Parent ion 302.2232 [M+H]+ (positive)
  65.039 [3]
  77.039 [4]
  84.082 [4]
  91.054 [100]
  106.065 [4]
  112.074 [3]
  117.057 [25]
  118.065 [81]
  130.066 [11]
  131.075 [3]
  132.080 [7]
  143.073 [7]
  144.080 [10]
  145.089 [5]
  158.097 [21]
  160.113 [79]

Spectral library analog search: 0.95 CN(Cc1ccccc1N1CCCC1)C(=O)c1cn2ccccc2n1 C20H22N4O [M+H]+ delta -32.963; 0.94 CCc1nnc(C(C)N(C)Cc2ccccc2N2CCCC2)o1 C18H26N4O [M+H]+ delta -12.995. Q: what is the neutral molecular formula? C18H27N3O. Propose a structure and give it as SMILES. CN(Cc1ccccc1N1CCCC1)C(=O)C1CCNCC1. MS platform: Bruker timsTOF Pro 2. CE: 60 eV. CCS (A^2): 173.9.
